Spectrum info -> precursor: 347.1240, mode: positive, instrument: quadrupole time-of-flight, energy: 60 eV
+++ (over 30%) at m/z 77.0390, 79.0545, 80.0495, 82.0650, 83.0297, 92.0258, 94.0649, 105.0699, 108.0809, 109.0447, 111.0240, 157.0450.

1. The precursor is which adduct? [M+H]+
2. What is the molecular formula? C15H20F2N2O3S
3. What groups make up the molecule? secondary amine; sulfonamide; benzene ring; piperidine
4. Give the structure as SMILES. O=S(=O)(NC1CC12CCNCC2)c1ccc(OCC(F)F)cc1
5. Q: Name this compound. N-{6-azaspiro[2.5]octan-1-yl}-4-(2,2-difluoroethoxy)benzene-1-sulfonamide
